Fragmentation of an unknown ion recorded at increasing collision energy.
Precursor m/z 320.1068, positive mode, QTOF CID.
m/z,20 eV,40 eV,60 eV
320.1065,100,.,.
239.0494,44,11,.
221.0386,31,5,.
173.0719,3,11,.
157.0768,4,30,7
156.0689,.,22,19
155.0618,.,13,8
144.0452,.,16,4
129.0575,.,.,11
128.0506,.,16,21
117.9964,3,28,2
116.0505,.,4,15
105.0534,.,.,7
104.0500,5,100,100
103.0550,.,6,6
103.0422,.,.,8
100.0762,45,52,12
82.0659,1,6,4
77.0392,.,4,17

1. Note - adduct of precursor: [M+H]+
2. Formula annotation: C15H17N3O3S
3. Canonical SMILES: O=S(=O)(c1cnc(-c2ccccc2)nc1)N1CCCC1CO
